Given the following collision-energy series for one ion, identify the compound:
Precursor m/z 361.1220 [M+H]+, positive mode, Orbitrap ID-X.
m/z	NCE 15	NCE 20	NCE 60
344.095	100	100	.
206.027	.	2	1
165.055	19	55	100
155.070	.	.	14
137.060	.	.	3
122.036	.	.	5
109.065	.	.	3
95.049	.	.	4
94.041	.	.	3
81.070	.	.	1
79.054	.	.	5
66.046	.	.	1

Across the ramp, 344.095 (C18H18NO4S+) is the base peak at the low end and 165.055 (C9H9O3+) at the high end.
Q: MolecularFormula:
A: C18H20N2O4S
Q: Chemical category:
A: Benzenoids > Benzene and substituted derivatives > Methoxybenzenes
Q: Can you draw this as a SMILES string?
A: COc1ccc(C(=O)Nc2sc3c(c2C(N)=O)CCCC3)cc1OC
